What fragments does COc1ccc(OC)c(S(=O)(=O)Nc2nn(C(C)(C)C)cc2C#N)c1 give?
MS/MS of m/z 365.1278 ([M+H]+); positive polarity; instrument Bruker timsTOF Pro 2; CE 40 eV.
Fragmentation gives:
77.039;662 [C6H5+] 79.054;222 [C6H7+] 81.070;105 [C6H9+] 91.054;21 [C7H7+] 92.026;180 [C4H2N3+] 94.042;232 [C4H4N3+] 105.034;113 [C7H5O+] 107.049;999 [C7H7O+] 109.065;975 [C7H9O+] 122.036;26 125.060;141 [C7H9O2+] 135.044;30 [C8H7O2+] 135.056;92 137.060;288 [C8H9O2+] 153.055;118
CCS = 185.2
